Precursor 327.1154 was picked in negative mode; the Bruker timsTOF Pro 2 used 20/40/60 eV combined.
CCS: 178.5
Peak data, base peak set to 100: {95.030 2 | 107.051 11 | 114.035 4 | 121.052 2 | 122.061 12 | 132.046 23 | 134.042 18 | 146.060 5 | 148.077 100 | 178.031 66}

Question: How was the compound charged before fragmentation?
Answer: [M-H]-
Question: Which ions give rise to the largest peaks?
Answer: 178.031 C9H5FNO2-; 148.077 C9H10NO-; 134.042 C8H5FN-; 132.046 C8H6NO-; 122.061 C7H8NO-
Question: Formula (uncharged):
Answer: C18H17FN2O3
Question: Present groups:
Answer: amide; benzene ring; aryl fluoride
Question: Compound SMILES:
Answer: C(=O)(CNC(=O)c1cccc(F)c1)N1CCOc2cc(C)ccc21
